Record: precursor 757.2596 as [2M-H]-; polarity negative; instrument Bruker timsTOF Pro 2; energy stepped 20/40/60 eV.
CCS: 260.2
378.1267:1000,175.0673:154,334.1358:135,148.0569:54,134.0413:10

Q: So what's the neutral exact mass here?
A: 379.1332
Q: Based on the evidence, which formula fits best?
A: C21H18FN3O3
Q: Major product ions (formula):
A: 334.1358 C20H17FN3O-, 175.0673 C10H8FN2-
Q: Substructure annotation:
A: carboxylic acid; amide; benzene ring; pyrazole; aryl fluoride
Q: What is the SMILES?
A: Cc1cc(F)ccc1-n1ccc(C(=O)N2Cc3ccccc3CC2C(=O)O)n1
Q: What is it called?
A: 2-[1-(4-fluoro-2-methylphenyl)-1H-pyrazole-3-carbonyl]-1,2,3,4-tetrahydroisoquinoline-3-carboxylic acid
